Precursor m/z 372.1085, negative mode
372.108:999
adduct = [M-H]-
formula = C17H21F2NO4S
instrument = Orbitrap ID-X
collision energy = NCE 20%
